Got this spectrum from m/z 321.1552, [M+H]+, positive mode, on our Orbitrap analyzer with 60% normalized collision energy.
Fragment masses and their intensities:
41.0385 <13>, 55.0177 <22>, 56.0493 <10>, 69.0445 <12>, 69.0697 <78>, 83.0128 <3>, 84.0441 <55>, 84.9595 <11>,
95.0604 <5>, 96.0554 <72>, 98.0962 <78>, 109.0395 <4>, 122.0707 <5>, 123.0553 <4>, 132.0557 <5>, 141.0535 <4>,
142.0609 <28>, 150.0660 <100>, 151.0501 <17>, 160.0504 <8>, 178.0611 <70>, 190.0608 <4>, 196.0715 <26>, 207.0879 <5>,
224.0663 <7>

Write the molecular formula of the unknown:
C15H20N4O4
Which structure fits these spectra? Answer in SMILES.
O=C(O)Cn1cc(NC(=O)C2CC(=O)N(C3CCCC3)C2)cn1
